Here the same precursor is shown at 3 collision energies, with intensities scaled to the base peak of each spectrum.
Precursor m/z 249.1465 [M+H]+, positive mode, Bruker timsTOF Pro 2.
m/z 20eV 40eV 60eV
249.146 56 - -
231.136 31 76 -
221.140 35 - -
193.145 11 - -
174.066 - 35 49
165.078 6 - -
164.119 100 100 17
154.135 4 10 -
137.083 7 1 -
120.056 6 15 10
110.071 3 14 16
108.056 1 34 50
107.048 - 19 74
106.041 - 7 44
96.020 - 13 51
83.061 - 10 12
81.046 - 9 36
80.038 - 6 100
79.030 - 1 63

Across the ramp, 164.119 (C9H14N3+) is the base peak at the low end and 80.038 (C4H4N2+) at the high end.
Formula	C11H16N6O
Smiles	CC(C)(C)Cc1cc(NC(=O)c2c[nH]nn2)[nH]n1
Name	N-[3-(2,2-dimethylpropyl)-1H-pyrazol-5-yl]-1H-1,2,3-triazole-4-carboxamide
